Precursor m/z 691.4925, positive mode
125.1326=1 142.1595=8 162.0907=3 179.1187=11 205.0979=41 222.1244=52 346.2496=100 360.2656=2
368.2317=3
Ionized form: [2M+H]+. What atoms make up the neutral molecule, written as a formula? C20H31N3O2. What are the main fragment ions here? 346.2496 C20H32N3O2+; 222.1244 C11H16N3O2+; 205.0979 C11H13N2O2+; 179.1187 C10H15N2O+; 142.1595 C9H20N+. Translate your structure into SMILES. CC(=O)Nc1ccc(CCNC(=O)NC2CCC(C)(C)CC2C)cc1. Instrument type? Bruker timsTOF Pro 2. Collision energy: 40 eV. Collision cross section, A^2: 268.1.
